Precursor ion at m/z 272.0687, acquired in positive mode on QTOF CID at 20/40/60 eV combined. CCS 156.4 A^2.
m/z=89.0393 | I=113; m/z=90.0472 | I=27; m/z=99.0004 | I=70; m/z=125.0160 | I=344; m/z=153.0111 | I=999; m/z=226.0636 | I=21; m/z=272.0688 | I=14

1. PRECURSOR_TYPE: [M+H]+
2. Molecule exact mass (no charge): 271.0611
3. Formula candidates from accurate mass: C12H14ClNO4 (+1.1 ppm), C8H15F2N3OS2 (-3.8 ppm), C11H9N7S (-9.6 ppm); 30 CHNOPSFCl formulas within 10 ppm
4. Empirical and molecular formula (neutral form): C12H14ClNO4
5. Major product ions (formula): 153.0111 C8H6ClO+; 125.0160 C7H6Cl+; 89.0393 C7H5+
6. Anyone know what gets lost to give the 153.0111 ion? C4H9NO3
7. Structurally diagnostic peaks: 125.0160 = chlorobenzyl
8. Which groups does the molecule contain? carboxylic acid, amide, alcohol, benzene ring, aryl chloride
9. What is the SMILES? Cc1ccc(C(=O)NCC(C)(O)C(=O)O)c(Cl)c1
